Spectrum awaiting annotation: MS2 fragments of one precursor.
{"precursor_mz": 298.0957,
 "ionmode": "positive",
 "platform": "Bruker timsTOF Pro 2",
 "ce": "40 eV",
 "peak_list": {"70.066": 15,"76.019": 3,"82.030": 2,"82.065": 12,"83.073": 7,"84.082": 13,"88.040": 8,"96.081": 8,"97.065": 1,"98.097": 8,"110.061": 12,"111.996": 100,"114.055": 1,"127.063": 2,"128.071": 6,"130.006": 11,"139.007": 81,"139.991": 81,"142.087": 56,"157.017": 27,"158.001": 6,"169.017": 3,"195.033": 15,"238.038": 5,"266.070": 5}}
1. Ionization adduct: [M+H]+
2. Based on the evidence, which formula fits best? C13H16ClN3O3
3. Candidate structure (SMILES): COC(=O)N1CCC(NC(=O)c2cc(Cl)ccn2)CC1
4. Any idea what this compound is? methyl 4-(4-chloropyridine-2-amido)piperidine-1-carboxylate
